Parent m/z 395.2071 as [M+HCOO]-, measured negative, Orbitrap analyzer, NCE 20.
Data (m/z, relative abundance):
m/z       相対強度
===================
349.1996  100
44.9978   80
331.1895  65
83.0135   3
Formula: C20H30O5
Np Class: Terpenoids; Diterpenoids; Labdane diterpenoids
Smiles: C=C1CCC2C(C)(CO)C(O)CCC2(C)C1CC(O)C1=CCOC1=O
Main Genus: Andrographis
